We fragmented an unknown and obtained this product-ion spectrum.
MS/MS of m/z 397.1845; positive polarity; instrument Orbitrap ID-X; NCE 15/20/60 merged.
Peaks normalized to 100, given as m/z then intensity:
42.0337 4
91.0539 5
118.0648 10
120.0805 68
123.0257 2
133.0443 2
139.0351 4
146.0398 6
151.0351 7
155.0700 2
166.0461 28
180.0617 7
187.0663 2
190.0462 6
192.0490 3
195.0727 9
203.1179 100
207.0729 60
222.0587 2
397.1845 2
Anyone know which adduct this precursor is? [M+H]+
Q: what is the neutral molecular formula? C22H22F2N4O
Structure, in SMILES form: Cn1cc(CNc2cccc(CN3CCCC3=O)c2)c(-c2cc(F)ccc2F)n1
